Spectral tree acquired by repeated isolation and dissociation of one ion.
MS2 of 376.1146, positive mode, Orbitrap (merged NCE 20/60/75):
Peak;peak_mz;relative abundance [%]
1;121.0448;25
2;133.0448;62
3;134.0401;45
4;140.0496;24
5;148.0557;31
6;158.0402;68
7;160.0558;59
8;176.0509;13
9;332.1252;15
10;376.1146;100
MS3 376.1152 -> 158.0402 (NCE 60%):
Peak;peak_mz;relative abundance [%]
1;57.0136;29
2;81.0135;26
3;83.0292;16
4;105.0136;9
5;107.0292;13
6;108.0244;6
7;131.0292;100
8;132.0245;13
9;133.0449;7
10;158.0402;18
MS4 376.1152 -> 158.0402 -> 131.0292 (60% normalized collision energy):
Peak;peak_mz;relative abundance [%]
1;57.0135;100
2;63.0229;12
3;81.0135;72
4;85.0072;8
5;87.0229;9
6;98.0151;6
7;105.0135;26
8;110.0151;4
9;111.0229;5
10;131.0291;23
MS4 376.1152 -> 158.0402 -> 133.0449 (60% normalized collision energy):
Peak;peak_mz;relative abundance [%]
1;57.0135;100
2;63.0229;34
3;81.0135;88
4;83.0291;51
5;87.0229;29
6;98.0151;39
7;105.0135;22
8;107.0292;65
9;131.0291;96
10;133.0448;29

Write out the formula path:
C23H16F2NO2+ -(C13H11FO2)-> C10H5FN+ -(CHN)-> C9H4F+
Which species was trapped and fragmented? [M+H]+. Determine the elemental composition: C23H15F2NO2. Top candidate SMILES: Cc1c(-c2ccc(-c3ccccc3F)cc2)nc2ccc(F)cc2c1C(=O)O. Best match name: Brequinar.
